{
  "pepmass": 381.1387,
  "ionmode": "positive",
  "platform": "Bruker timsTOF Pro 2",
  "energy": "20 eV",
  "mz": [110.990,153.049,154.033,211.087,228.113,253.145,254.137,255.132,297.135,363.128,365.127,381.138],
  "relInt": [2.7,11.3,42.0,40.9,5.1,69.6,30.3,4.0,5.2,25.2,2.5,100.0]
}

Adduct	[M+H]+
Formula	C20H20N4O2S
Smiles	O=C(NCCNC(=O)c1cc(C2CC2)nn1-c1ccccc1)c1cccs1
Name	N-{2-[(3-cyclopropyl-1-phenyl-1H-pyrazol-5-yl)formamido]ethyl}thiophene-2-carboxamide
